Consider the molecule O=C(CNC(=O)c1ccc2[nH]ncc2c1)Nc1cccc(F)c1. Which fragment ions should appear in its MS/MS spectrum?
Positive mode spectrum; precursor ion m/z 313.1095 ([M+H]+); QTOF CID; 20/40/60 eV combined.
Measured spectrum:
112.0561[157]
117.0452[218]
118.0521[246]
131.0610[255]
145.0400[496]
174.0672[841]
202.0601[155]
313.1106[1000]
